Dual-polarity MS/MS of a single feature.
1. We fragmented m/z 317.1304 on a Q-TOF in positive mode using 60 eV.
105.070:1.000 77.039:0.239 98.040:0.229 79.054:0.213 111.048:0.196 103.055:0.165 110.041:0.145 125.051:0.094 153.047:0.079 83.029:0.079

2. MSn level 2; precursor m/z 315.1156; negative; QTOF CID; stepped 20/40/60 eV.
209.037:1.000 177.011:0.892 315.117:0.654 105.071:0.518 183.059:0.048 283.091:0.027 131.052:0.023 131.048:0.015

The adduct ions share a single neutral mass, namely 316.1231 from 317.1304 as [M+H]+, 316.1229 from 315.1156 as [M-H]-.
1. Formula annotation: C17H17FN2O3
2. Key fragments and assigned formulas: from the [M+H]+ precursor, 111.048 C6H6FN+, 105.070 C8H9+, 103.055 C8H7+, 79.054 C6H7+, 77.039 C6H5+
3. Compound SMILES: COC(=O)Nc1cc(NC(=O)Cc2ccccc2C)ccc1F
4. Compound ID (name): methyl N-{2-fluoro-5-[2-(2-methylphenyl)acetamido]phenyl}carbamate
